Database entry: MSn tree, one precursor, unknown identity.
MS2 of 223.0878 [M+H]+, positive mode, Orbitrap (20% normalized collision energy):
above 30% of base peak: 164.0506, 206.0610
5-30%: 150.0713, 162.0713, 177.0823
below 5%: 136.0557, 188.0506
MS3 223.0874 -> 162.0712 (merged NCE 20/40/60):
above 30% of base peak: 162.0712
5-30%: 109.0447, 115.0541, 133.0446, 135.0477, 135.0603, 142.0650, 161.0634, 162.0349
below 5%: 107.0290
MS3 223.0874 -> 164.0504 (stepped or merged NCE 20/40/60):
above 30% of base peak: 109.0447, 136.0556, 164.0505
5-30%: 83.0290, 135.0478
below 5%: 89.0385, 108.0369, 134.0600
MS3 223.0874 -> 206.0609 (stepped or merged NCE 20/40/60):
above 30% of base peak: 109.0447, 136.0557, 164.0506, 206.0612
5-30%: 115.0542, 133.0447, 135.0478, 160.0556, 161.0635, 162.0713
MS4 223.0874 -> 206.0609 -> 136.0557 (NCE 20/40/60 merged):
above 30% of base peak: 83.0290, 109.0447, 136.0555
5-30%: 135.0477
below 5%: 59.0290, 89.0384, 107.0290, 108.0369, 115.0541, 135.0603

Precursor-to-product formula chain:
C11H12FN2O2+ -(CH3NO2)-> C10H9FN+
C11H12FN2O2+ -(C2H5NO)-> C9H7FNO+
C11H12FN2O2+ -(H3N)-> C11H9FNO2+ -(C3H2O2)-> C8H7FN+
FORMULA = C11H11FN2O2
CLASS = Organoheterocyclic compounds / Indoles and derivatives
NAME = 6-Fluoro-DL-tryptophan
SMILES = NC(Cc1c[nH]c2cc(F)ccc12)C(=O)O
